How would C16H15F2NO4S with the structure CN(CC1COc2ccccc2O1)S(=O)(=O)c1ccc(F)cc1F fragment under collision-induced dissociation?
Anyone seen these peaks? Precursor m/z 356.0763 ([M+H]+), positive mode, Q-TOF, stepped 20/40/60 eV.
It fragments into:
+++ over 30% | 113.020 [C6H3F2+]; 129.015; 176.982 [C6H3F2O2S+]; 220.024 [C8H8F2NO2S+]; 356.076 [C16H16F2NO4S+]
++ 5 to 30% | 91.055 [C7H7+]; 101.020; 119.049 [C8H7O+]; 121.029 [C7H5O2+]; 136.052 [C8H8O2+]; 141.027; 147.044 [C9H7O2+]; 148.052 [C9H8O2+]; 149.060 [C9H9O2+]; 178.087 [C10H12NO2+]; 179.094 [C10H13NO2+]; 222.021 [C10H8NO3S+]
+ up to 5% | 77.039 [C6H5+]; 107.050 [C7H7O+]; 178.978
CCS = 163.5
